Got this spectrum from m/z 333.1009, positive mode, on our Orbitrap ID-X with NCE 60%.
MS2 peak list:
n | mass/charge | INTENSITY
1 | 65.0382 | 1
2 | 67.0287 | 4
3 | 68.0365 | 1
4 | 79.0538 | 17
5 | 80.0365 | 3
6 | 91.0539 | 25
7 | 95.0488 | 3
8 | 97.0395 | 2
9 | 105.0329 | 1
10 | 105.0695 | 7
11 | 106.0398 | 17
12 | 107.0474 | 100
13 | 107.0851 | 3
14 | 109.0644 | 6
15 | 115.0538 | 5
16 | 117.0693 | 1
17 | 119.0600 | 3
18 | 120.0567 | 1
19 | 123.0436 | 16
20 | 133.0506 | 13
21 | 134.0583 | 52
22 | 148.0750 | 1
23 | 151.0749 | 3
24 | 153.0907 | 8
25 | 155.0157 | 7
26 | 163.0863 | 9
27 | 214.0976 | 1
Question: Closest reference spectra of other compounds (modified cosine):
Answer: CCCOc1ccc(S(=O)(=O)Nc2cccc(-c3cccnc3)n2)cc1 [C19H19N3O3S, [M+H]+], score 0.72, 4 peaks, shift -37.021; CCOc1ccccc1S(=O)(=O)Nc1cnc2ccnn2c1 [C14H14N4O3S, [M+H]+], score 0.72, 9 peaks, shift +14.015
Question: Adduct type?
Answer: [M+H]+
Question: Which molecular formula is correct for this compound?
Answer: C15H16N4O3S
Question: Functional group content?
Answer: sulfonamide; benzene ring; pyrazole; pyrimidine
Question: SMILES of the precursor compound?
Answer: CCOc1ccc(S(=O)(=O)Nc2cnc3ccnn3c2)cc1C
